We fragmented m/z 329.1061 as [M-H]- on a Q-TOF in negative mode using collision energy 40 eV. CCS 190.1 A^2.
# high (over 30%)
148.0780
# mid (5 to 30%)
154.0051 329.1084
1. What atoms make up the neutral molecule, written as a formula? C18H19ClN2O2
2. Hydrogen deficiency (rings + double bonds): 10
3. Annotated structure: Cc1ccc(C)c(C(=O)NCCNC(=O)c2ccccc2Cl)c1
4. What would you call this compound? 2-chloro-N-{2-[(2,5-dimethylphenyl)formamido]ethyl}benzamide
